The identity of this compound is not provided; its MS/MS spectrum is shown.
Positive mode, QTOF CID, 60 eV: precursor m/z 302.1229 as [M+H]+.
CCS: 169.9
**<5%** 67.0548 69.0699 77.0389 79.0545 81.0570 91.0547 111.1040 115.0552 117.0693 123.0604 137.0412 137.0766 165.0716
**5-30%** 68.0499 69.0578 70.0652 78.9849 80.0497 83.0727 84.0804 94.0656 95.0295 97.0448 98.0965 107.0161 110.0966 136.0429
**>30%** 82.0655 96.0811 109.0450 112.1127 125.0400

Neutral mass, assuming [M+H]+: 302.1229 - 1.0073 = 301.1156 Da.
Of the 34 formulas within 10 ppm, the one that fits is C14H20FNO3S (+2.8 ppm, RDBE 5).
Peak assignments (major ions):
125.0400 C7H6FO+, loss of C7H15NO2S
112.1127 C7H14N+, loss of C7H7FO3S
110.0966 C7H12N+, loss of C7H9FO3S
109.0450 C7H6F+, loss of C7H15NO3S; fluorobenzyl
98.0965 C6H12N+, loss of C8H9FO3S
96.0811 C6H10N+, loss of C8H11FO3S
95.0295 C6H4F+, loss of C8H17NO3S
83.0727 C5H9N+, loss of C9H12FO3S
82.0655 C5H8N+, loss of C9H13FO3S
What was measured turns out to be O(c1ccc(F)cc1)C1CCN(CCS(C)(=O)=O)CC1, i.e. C14H20FNO3S.
Isomers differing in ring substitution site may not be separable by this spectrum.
